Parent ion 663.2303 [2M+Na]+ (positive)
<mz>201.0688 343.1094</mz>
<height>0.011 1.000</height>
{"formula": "C16H20N2O3S", "precursor_ion": "C32H40N4NaO6S2+", "smiles": "C1(Cc2nc(-c3ccc(OC)cc3OC)no2)CCSCC1", "instrument": "Bruker timsTOF Pro 2", "collision_energy": "40 eV", "ccs": "247.4"}
